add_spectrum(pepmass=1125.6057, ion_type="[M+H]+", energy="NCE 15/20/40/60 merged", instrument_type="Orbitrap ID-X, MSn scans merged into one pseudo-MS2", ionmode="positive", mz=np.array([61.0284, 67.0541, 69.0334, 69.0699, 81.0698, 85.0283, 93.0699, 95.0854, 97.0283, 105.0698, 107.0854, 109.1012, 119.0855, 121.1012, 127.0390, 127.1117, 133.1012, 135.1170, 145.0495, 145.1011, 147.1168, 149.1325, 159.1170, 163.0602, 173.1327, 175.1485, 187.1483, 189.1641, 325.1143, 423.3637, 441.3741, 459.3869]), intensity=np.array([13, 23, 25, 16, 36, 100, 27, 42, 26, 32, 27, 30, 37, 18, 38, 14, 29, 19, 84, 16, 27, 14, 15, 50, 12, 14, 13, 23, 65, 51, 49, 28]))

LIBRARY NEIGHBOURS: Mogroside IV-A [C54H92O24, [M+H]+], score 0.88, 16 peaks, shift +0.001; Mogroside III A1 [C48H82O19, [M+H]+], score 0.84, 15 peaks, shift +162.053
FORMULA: C54H92O24
GROUPS: alcohol, glycoside, steroid-type tetracycle
NAME: Mogroside IV
SMILES: CC(CCC(OC1OC(CO)C(O)C(O)C1OC1OC(CO)C(O)C(O)C1O)C(C)(C)O)C1CCC2(C)C3CC=C4C(CCC(OC5OC(COC6OC(CO)C(O)C(O)C6O)C(O)C(O)C5O)C4(C)C)C3(C)C(O)CC12C
